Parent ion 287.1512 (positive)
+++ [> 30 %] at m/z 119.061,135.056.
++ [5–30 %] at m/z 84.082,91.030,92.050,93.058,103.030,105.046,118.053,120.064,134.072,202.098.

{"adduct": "[M+H]+", "candidate_formulas": "C15H18N4O2 (+3.3 ppm), C10H19ClN8 (+6.3 ppm), C12H22N4O2S (-8.5 ppm), C8H15FN10O (+8.7 ppm); 22 CHNOPSFCl formulas within 10 ppm", "formula": "C15H18N4O2", "fragments": "202.098 C11H12N3O+, 135.056 C7H7N2O+, 134.072 C7H8N3+, 119.061 C7H7N2+, 103.030 C6H3N2+, 93.058 C6H7N+, 92.050 C6H6N+, 84.082 C5H10N+", "smiles": "CC(=O)N1CCC(C)(c2nc(-c3ccc(C)nc3)no2)C1", "instrument": "Bruker timsTOF Pro 2", "collision_energy": "60 eV", "ccs": "170.7"}
